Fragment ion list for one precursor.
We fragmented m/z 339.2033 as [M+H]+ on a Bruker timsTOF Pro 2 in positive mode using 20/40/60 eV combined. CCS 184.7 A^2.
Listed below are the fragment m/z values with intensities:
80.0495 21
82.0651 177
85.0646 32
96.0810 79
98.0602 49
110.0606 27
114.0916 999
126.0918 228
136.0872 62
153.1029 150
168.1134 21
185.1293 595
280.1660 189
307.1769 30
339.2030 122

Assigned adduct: [M+H]+. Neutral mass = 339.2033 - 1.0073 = 338.1960 Da.
Accurate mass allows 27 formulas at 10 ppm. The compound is C16H26N4O4 (+1.8 ppm, 6 rings plus double bonds).
Fragment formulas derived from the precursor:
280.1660 C14H22N3O3+, loss of C2H5NO
185.1293 C9H17N2O2+, loss of C7H10N2O2
126.0918 C7H12NO+, loss of C9H15N3O3
114.0916 C6H12NO+, loss of C10H15N3O3
82.0651 C5H8N+, loss of C11H19N3O4
Suggested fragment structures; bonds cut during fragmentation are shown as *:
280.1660 *C1(COC)CCCN1Cc1noc(C2CCOCC2)n1
185.1293 *CN1CCCC1(COC)C(=O)NC
126.0918 *CN1CCCC1(*)COC
114.0916 *N1CCCC1(*)COC
Candidate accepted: n1oc(C2CCOCC2)nc1CN1CCCC1(COC)C(=O)NC, C16H26N4O4.
